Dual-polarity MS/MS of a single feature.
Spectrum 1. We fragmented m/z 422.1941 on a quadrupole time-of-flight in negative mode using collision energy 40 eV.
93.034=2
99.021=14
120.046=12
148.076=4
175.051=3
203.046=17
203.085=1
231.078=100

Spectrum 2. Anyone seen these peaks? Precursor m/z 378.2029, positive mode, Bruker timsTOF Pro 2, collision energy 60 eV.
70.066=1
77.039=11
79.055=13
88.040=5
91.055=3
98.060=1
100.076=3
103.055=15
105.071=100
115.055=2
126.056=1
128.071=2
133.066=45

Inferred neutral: 377.1959 from 422.1941 as [M+HCOO]-, 377.1956 from 378.2029 as [M+H]+
1. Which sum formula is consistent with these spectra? C19H27N3O5
2. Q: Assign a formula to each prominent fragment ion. from the [M+H]+ precursor, 133.066 C9H9O+, 105.071 C8H9+, 103.055 C8H7+, 79.055 C6H7+, 77.039 C6H5+
3. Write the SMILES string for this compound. CCOCC1CN(C(=O)NCC(=O)NC2CCOc3ccccc32)CCO1
